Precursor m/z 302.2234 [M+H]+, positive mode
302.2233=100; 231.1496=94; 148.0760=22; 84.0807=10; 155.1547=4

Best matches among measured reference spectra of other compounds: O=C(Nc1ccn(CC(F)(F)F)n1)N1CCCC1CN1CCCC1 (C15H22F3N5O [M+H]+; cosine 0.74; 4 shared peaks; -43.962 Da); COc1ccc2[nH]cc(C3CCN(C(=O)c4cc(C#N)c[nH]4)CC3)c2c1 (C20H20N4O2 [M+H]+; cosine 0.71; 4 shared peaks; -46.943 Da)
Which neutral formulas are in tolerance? C15H28FN3O2 (-1.4 ppm), C18H27N3O (+2.4 ppm), C8H25F2N9O (+3.7 ppm), C17H32ClNO (-3.7 ppm), C13H27F4N3 (+6.7 ppm); 8 CHNOPSFCl formulas within 10 ppm
Which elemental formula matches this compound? C18H27N3O
Which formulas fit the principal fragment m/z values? 231.1496 C14H19N2O+; 155.1547 C9H19N2+; 148.0760 C9H10NO+; 84.0807 C5H10N+
Output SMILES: CC(=O)Nc1ccccc1CN1CCCC1CN1CCCC1
MS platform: Bruker timsTOF Pro 2
CE: 20 eV
Collision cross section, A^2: 165.2
